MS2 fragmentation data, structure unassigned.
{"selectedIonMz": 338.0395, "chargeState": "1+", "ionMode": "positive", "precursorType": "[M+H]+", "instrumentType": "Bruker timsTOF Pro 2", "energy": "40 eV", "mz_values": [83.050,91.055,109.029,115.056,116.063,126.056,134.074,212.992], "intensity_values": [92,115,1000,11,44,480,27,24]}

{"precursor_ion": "C15H17BrNO3+", "fragments": "126.056 C6H8NO2+; 109.029 C6H5O2+; 83.050 C5H7O+", "formula": "C15H16BrNO3", "groups": "amide; alcohol; benzene ring; furan; aryl bromide", "smiles": "Cc1ccc(C(=O)NC(C)(CO)c2cccc(Br)c2)o1"}
